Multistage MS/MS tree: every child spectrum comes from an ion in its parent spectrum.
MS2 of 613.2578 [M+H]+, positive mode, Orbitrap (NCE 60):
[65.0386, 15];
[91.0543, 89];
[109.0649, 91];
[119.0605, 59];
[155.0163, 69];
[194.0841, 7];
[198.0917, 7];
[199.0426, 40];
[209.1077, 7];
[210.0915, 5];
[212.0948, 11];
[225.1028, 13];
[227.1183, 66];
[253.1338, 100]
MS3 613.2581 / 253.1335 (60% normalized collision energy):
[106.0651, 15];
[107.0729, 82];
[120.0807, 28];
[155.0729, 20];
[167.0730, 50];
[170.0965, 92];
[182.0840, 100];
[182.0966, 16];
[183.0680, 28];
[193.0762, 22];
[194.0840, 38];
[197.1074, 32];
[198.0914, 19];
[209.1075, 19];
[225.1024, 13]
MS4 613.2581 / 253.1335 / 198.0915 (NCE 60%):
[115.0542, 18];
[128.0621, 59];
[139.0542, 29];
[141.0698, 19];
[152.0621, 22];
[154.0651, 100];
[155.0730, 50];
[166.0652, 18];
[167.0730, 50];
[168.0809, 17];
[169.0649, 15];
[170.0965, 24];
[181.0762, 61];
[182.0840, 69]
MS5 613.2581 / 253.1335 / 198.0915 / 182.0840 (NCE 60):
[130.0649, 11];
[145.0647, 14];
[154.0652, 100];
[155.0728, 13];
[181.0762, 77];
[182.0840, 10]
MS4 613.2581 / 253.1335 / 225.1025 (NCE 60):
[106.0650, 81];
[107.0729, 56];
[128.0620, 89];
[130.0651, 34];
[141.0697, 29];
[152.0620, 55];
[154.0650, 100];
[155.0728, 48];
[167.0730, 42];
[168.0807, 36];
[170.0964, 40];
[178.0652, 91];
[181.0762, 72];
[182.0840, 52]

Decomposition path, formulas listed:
C32H41N2O8S+, minus C16H24O7S gives C16H17N2O+, minus C3H5N gives C13H12NO+
C32H41N2O8S+, minus C16H24O7S gives C16H17N2O+, minus C2H4 gives C14H13N2O+
What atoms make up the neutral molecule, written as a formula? C32H40N2O8S
Structure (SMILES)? Cc1ccc(S(=O)(=O)OCCOCCOCCOc2ccc(C=Cc3ccc(N(C)C(=O)OC(C)(C)C)cc3)cn2)cc1
